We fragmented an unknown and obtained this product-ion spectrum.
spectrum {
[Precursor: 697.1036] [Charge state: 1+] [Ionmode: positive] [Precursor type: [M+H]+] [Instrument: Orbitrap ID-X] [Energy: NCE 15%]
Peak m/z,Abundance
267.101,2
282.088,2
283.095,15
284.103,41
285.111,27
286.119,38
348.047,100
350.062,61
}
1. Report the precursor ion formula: C30H29N6O6S4+
2. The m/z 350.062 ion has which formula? C15H16N3O3S2+
3. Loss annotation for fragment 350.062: C15H13N3O3S2
4. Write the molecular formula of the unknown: C30H28N6O6S4
5. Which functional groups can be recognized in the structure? lactam; alcohol; aniline nitrogen; benzene ring; piperazine; pyrrolidine
6. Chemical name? Chaetocin
7. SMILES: CN1C(=O)C23CC4(C56CC78SSC(CO)(C(=O)N7C5Nc5ccccc56)N(C)C8=O)c5ccccc5NC4N2C(=O)C1(CO)SS3
